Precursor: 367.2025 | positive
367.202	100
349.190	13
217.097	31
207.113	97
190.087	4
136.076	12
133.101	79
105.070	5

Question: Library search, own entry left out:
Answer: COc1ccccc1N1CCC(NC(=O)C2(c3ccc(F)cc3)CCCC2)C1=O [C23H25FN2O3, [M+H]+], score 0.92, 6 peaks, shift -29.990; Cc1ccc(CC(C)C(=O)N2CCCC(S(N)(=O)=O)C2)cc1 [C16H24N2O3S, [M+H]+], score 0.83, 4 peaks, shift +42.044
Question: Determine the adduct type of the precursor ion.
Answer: [M+H]+
Question: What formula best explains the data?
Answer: C22H26N2O3
Question: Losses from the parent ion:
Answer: H2O (water) to 349.190
Question: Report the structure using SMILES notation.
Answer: COc1ccccc1N1CCC(NC(=O)C(C)(C)c2ccccc2C)C1=O
Question: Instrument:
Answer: Bruker timsTOF Pro 2
Question: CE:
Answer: 20 eV
Question: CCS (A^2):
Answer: 189.8
